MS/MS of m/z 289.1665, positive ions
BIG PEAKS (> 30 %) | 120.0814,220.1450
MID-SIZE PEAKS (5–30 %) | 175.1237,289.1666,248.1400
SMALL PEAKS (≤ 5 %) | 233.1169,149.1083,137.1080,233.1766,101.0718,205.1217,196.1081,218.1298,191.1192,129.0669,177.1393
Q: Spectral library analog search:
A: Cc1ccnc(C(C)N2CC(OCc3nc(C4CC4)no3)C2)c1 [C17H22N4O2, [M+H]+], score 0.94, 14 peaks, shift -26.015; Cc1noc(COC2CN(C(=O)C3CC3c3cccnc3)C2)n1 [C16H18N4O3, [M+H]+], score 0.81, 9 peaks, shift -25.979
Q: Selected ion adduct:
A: [M+H]+
Q: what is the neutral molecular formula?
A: C15H20N4O2
Q: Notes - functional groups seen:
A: tertiary amine, pyridine
Q: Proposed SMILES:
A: Cc1ccnc(C(C)N2CC(OCc3nc(C)no3)C2)c1
Q: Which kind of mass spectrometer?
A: Bruker timsTOF Pro 2
Q: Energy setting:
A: 20 eV
Q: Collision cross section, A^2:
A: 169.9
